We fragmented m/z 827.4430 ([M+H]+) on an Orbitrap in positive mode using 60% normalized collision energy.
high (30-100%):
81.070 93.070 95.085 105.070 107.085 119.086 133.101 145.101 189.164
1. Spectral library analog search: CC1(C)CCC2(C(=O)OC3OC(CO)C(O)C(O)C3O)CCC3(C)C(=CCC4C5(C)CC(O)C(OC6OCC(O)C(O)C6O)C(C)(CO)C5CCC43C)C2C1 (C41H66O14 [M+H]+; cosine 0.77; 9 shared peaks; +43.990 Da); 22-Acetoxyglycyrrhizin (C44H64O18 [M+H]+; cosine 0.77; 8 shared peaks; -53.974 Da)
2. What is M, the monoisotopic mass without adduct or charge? 826.4351
3. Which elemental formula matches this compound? C42H66O16
4. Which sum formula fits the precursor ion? C42H67O16+
5. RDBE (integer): 10
6. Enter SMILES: OC1C(OC2CCC3(C)C(CCC4(C)C3CC=C3C5CC(C)(C)CCC5(C(=O)OC5OC(CO)C(O)C(O)C5O)CCC34C)C2(CO)CO)OC(C(=O)O)C(O)C1O
